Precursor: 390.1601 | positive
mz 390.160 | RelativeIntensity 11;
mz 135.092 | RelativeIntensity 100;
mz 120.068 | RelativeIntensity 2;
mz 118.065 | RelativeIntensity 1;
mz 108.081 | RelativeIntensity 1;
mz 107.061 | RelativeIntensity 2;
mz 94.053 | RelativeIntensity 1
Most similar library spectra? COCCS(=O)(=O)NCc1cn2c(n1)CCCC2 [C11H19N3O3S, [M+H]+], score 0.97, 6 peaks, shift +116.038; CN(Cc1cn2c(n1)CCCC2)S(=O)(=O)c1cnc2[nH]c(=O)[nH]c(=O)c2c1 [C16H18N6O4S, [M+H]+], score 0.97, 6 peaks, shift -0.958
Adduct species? [M+H]+
Provide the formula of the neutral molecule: C18H23N5O3S
What's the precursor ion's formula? C18H24N5O3S+
Structure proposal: CN(Cc1cn2c(n1)CCCC2)S(=O)(=O)c1ccc2c(c1)n(C)c(=O)n2C
Instrument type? Bruker timsTOF Pro 2
Energy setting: 20/40/60 eV combined
CCS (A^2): 199.5
